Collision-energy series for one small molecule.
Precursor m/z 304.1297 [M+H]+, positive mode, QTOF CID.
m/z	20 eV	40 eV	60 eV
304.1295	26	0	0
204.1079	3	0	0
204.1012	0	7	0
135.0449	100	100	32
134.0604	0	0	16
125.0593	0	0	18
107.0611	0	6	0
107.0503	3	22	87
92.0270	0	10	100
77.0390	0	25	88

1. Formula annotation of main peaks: 135.0449 C8H7O2+, 134.0604 C8H8NO+, 107.0503 C7H7O+, 77.0390 C6H5+
2. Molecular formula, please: C15H17N3O4
3. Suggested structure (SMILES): COc1cccc(C(=O)NC2COCC2Oc2cn[nH]c2)c1
